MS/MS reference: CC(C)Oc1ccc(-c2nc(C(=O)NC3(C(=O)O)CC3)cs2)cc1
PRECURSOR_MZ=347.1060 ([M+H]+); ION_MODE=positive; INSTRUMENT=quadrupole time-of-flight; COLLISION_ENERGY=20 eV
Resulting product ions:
246.0588/96 259.0544/13 264.0692/45 301.1012/79 329.0957/80 347.1069/100
Collision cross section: 189.8
